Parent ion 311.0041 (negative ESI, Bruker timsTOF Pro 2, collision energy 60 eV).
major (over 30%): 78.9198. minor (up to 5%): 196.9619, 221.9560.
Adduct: [M-H]-
Neutral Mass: 312.0110
Formula: C12H13BrN2O3
Rdbe: 7
Smiles: NC(=O)CCNC(=O)C1Cc2cc(Br)ccc2O1
